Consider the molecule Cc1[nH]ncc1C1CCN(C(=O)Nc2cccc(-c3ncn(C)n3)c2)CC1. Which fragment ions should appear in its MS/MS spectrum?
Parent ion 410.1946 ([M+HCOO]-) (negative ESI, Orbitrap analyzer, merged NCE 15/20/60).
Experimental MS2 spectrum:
* [44.998,100]
* [83.036,2]
* [164.119,15] [C9H14N3-]
* [364.189,25] [C19H22N7O-]
